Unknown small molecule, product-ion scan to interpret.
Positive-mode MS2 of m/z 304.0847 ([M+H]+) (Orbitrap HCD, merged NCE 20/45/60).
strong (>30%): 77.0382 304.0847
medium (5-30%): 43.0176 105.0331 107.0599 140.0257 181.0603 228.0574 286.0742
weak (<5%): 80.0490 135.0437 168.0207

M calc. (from [M+H]+): 304.0847 - 1.0073 = 303.0774 Da
Of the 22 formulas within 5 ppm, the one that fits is C15H14ClN3O2 (-0.1 ppm, RDBE 10).
How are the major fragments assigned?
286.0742 C15H13ClN3O+, loss of water (H2O)
168.0207 C8H7ClNO+, loss of C7H8N2O
140.0257 C7H7ClN+, loss of C8H8N2O2
107.0599 C6H7N2+, loss of C9H8ClNO2
77.0382 C6H5+, loss of C9H10ClN3O2; phenyl
43.0176 C2H3O+, loss of C13H12ClN3O
Taken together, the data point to Cc1ccc(NC(=O)c2cc3c(nn2)CCOC3)c(Cl)c1 (C15H14ClN3O2).
